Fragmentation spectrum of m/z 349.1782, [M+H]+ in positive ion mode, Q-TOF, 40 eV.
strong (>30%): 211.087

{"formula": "C19H20N6O", "smiles": "C1Cn2c(C)nnc2CN1C(=O)c1cc(C2CC2)nn1-c1ccccc1"}
